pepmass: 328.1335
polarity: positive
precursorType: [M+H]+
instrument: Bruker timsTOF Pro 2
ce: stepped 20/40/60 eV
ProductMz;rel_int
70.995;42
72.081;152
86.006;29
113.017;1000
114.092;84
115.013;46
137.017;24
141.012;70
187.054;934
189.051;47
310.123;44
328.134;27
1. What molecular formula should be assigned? C14H21N3O4S
2. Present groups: ester; amide; thiazole
3. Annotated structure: CCOC(=O)Cc1csc(NC(=O)C(NC(C)=O)C(C)C)n1
4. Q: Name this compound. ethyl 2-[2-(2-acetamido-3-methylbutanamido)-1,3-thiazol-4-yl]acetate
